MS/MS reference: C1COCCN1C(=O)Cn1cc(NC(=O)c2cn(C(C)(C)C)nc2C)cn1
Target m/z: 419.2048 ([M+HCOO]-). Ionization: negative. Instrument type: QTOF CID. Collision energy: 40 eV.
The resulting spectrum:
Peak m/z  INTENSITY
180.114  4.6
188.058  4.0
204.090  10.9
233.141  3.2
244.121  5.0
245.129  75.9
260.151  7.1
286.131  9.3
304.142  17.8
317.137  4.7
346.189  5.2
373.200  100.0
CCS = 207.6
